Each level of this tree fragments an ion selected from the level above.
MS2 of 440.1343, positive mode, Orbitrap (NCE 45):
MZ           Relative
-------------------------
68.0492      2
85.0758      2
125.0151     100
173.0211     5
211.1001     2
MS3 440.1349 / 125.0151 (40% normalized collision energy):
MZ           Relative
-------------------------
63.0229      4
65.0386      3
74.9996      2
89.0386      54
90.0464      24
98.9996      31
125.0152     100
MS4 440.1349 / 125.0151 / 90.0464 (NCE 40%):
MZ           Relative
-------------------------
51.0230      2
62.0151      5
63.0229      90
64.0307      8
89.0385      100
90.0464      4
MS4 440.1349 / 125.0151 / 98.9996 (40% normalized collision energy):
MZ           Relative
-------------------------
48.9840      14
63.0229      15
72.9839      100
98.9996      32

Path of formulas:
C21H22ClF3N3O2+, minus C14H16F3N3O2 gives C7H6Cl+, minus Cl gives C7H6+
C21H22ClF3N3O2+, minus C14H16F3N3O2 gives C7H6Cl+, minus C2H2 gives C5H4Cl+
Adduct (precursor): [M+H]+. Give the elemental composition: C21H21ClF3N3O2. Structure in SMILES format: c1c(C(=O)NCC(=O)NC2CCN(Cc3ccc(Cl)cc3)C2)cccc1C(F)(F)F. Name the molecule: CCR2 antagonist 4.
